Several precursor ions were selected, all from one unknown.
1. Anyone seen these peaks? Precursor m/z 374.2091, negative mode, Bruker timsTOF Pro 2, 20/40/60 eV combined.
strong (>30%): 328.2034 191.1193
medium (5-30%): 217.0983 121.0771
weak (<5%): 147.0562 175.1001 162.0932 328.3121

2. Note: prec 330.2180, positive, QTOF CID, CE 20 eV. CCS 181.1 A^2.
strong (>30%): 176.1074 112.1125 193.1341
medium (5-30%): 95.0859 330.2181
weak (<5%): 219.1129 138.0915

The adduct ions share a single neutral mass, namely 329.2109 from 374.2091 as [M+HCOO]-, 329.2107 from 330.2180 as [M+H]+.
formula: C19H27N3O2
fragments: from the [M+H]+ precursor, 219.1129 C12H15N2O2+; 193.1341 C11H17N2O+; 176.1074 C11H14NO+; 112.1125 C7H14N+; 95.0859 C7H11+
smiles: CC(C)C(=O)Nc1cccc(CNC(=O)NCC2CC=CCC2)c1
